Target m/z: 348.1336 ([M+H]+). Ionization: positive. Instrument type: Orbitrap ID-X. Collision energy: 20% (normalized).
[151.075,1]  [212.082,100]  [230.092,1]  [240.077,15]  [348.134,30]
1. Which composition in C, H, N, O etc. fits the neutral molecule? C20H17N3O3
2. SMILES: c1cccc2cc(-c3nnc(C)o3)n(CC(=O)c3ccc(OC)cc3)c12
